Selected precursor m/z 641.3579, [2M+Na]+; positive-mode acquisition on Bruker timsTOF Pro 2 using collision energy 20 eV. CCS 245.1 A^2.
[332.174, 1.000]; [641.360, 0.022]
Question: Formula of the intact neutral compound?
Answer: C19H23N3O
